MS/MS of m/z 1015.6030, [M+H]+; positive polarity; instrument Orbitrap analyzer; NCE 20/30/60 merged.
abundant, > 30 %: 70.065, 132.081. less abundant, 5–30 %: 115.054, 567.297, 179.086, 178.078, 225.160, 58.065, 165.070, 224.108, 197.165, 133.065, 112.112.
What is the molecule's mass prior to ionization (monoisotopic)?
1014.5943
Formula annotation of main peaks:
567.297 C34H39N4O4+, 225.160 C12H21N2O2+, 197.165 C11H21N2O+, 70.065 C4H8N+, 58.065 C3H8N+
Fragment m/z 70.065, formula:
C4H8N+
From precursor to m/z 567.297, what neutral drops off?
C24H40N4O4
Which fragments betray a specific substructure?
70.065 = pyrrolinium (proline/pyrrolidine immonium)
Formula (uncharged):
C58H78N8O8
Double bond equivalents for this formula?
24
Predicted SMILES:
CNC(C)C(=O)NC(C(=O)N1CCCC1C(=O)NC1c2ccccc2CC1OCC#CC#CCOC1Cc2ccccc2C1NC(=O)C1CCCN1C(=O)C(NC(=O)C(C)NC)C1CCCCC1)C1CCCCC1
